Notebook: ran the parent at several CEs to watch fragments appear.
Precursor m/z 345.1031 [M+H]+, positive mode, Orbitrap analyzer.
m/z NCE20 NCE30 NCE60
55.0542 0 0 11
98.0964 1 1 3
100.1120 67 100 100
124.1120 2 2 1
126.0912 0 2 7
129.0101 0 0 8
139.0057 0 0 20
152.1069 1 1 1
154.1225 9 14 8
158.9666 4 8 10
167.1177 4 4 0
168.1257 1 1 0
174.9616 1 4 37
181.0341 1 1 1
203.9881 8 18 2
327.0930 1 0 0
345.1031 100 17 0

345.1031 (C15H22ClN2O3S+) is most intense at low collision energy but is overtaken by 100.1120 (C6H14N+) at high collision energy.
Top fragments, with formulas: 203.9881 C7H7ClNO2S+, 174.9616 C6H4ClO2S+, 158.9666 C6H4ClOS+, 154.1225 C9H16NO+, 100.1120 C6H14N+, 55.0542 C4H7+
Formula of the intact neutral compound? C15H21ClN2O3S
Canonical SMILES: CC1CCN(C(=O)CCNS(=O)(=O)c2ccc(Cl)cc2)CC1
